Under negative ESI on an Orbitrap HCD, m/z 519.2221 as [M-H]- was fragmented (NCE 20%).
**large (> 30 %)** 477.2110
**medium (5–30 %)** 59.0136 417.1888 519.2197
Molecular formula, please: C27H36O10
Detected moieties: ester, phenol, alcohol, methoxy, benzene ring
Q: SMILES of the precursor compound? COC(=O)C1(C)C(OC(C)=O)CC(OC(C)=O)C2(C)c3c(O)cc(C(C)C)cc3C(O)C(OC(C)=O)C12
